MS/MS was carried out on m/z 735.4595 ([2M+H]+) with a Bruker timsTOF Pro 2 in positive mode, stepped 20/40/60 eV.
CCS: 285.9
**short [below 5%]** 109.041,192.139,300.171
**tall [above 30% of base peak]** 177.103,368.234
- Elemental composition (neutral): C22H29N3O2
- Substructure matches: amide; benzene ring; piperidine; pyrazole
- Best-matching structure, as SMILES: C(=O)(c1cnn(C2CCCC2)c1C)N1CCC(COc2ccccc2)CC1
